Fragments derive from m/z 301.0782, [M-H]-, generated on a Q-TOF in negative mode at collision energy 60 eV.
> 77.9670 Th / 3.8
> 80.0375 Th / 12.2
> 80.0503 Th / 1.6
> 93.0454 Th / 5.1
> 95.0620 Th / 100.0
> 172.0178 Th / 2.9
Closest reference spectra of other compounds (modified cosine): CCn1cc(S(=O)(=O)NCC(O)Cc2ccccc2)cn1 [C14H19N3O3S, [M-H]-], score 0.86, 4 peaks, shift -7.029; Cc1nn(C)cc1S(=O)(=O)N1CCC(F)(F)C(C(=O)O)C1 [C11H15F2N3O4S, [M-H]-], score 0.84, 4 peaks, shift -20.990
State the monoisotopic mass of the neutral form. 302.0849
Write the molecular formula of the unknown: C11H15FN4O3S
Suggested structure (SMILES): Cc1c(S(=O)(=O)Nc2cc(C(C)(C)F)on2)cnn1C
